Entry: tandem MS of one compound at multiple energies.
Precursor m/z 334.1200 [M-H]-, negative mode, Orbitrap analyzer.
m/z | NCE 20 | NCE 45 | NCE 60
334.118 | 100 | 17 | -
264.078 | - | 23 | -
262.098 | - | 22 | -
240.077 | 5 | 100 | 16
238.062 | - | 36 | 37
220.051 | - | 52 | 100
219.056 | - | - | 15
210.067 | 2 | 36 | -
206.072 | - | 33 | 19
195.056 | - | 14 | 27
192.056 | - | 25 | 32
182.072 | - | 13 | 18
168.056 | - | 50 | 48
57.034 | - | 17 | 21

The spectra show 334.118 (C19H16N3O3-) as the strongest signal at low energy, with 220.051 (C13H6N3O-) taking its place at high energy.
Q: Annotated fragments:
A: 262.098 C16H12N3O-; 240.077 C13H10N3O2-; 238.062 C13H8N3O2-; 220.051 C13H6N3O-; 219.056 C14H7N2O-; 210.067 C12H8N3O-; 206.072 C13H8N3-; 195.056 C12H7N2O-
Q: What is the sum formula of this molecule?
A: C19H17N3O3
Q: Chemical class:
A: Diazanaphthalenes / Benzodiazines
Q: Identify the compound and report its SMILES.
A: Cc1ccc(CNc2ncnc3ccc(-c4ccc(CO)o4)cc23)o1
